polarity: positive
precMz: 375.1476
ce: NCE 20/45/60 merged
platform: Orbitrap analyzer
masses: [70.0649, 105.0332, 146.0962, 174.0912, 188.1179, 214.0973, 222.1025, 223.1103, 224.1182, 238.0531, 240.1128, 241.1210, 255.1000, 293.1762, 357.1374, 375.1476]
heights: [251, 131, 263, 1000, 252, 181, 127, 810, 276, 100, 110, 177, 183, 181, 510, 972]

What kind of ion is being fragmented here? [M+H]+. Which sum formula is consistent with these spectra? C18H22N4O3S. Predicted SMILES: Cc1c(NC(=O)c2ccc(S(=O)(=O)N3CCCC3)cc2)n[nH]c1C1CC1.
